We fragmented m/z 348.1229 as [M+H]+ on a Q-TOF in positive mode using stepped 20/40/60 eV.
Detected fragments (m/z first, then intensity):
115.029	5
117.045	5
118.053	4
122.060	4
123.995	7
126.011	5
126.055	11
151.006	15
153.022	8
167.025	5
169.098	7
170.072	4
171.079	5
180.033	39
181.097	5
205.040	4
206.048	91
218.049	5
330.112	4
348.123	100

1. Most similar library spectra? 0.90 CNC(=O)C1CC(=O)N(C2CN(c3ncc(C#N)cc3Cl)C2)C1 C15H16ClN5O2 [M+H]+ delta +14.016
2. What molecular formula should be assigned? C16H18ClN5O2
3. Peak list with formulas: 206.048 C10H9ClN3+, 180.033 C8H7ClN3+, 151.006 C7H4ClN2+
4. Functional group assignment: amide; lactam; nitrile; pyridine; aryl chloride
5. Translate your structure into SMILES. CNC(=O)C1CC(=O)N(C2CN(c3ncc(Cl)c(C)c3C#N)C2)C1
